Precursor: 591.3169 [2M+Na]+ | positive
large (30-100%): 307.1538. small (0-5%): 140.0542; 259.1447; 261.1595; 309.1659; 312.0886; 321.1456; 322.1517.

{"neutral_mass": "284.1637", "formula": "C16H20N4O", "fragments": "307.1538 C16H20N4NaO+", "instrument": "Bruker timsTOF Pro 2", "collision_energy": "40 eV", "ccs": "249.6"}
